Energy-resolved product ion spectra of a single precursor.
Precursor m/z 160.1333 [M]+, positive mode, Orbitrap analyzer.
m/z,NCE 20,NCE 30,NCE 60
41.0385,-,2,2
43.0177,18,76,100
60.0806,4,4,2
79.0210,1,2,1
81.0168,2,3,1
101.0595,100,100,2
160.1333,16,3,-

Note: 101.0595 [C5H9O2+] is the top peak at low CE, replaced by 43.0177 [C2H3O+] once the energy is high.
Identify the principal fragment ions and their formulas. 101.0595 C5H9O2+, 43.0177 C2H3O+. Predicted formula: C8H18NO2+. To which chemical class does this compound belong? Organic nitrogen compounds > Organonitrogen compounds > Quaternary ammonium salts. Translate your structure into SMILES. CC(C[N+](C)(C)C)OC(C)=O. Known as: CAS-62-51-1.
